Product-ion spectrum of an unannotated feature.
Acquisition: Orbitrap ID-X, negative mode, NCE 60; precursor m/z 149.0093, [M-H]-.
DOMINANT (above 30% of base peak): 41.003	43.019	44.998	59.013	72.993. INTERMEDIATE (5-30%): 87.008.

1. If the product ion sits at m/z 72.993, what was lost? C2H4O3
2. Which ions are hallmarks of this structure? 59.013 = acetate or sugar cross-ring ion
3. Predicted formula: C4H6O6
4. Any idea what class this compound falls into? Organooxygen compounds / Carbohydrates and carbohydrate conjugates
5. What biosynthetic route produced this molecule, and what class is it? Fatty acids > Fatty Acids and Conjugates > Hydroxy fatty acids
6. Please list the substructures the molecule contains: carboxylic acid; alcohol
7. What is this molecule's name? Tartaric acid
8. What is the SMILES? O=C(O)C(O)C(O)C(=O)O
9. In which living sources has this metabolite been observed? Punica granatum, Vitis vinifera, Tamarindus indica, among others
